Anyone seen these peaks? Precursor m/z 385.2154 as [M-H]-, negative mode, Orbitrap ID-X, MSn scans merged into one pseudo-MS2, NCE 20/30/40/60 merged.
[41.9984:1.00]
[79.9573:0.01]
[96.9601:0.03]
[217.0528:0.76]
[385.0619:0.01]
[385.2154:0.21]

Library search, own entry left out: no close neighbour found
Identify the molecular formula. C20H27FN6O
Does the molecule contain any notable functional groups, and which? tertiary amine; urea; benzene ring; piperidine; pyrrolidine; aryl fluoride
Candidate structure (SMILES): CN1CCC(C2CCN(C(=O)NCc3nc(-c4ccc(F)cc4)n[nH]3)C2)CC1
